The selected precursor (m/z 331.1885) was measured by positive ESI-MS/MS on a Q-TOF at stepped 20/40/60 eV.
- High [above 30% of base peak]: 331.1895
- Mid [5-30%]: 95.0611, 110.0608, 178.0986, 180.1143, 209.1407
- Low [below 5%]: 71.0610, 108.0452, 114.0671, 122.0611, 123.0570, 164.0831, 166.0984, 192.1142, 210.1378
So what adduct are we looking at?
[M+H]+
Chemical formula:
C16H22N6O2
Identify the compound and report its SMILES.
c1c(O)nc(N(C)C)nc1C1CCN(C(=O)Cc2cnn(C)c2)C1
